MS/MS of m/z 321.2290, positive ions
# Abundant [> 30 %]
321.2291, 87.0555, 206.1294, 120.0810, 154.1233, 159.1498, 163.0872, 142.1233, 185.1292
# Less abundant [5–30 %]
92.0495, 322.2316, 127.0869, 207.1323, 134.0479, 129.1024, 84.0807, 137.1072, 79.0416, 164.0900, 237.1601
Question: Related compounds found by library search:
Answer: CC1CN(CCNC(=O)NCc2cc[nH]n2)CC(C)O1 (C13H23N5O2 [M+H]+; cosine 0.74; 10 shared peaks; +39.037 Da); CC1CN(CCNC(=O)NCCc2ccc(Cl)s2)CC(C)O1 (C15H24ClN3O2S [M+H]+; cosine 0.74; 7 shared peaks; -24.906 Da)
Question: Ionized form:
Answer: [M+H]+
Question: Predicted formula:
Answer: C17H28N4O2
Question: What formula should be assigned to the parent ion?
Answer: C17H29N4O2+
Question: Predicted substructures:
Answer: tertiary amine; urea; pyridine; morpholine
Question: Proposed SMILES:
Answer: CCC(NC(=O)NCCN1CC(C)OC(C)C1)c1ccncc1
Question: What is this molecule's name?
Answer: 3-[2-(2,6-dimethylmorpholin-4-yl)ethyl]-1-[1-(pyridin-4-yl)propyl]urea
Question: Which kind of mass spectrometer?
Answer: Bruker timsTOF Pro 2
Question: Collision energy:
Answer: stepped 20/40/60 eV
Question: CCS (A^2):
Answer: 178.4
